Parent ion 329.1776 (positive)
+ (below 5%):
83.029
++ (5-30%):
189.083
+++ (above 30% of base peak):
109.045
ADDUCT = [M+H]+
CANDIDATE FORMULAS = C18H21FN4O (+1.2 ppm), C14H29FO5S (-5.0 ppm), C14H30Cl2N2O2 (+5.8 ppm); 41 CHNOPSFCl formulas within 10 ppm
FORMULA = C18H21FN4O
FRAGMENTS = 189.083 C11H10FN2+; 109.045 C7H6F+
SMILES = O=C(NC1CN(Cc2cnn(Cc3ccc(F)cc3)c2)C1)C1CC1
INSTRUMENT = Bruker timsTOF Pro 2
COLLISION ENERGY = 40 eV
CCS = 169.9
